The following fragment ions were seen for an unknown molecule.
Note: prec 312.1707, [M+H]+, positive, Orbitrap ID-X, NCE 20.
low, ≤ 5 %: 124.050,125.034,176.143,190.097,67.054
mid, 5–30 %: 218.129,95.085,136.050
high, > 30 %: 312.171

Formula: C18H21N3O2
Smiles: O=C(c1cnccn1)N1CCC(CCOc2ccccc2)CC1
Name: 2-[4-(2-PHENOXYETHYL)PIPERIDINE-1-CARBONYL]PYRAZINE
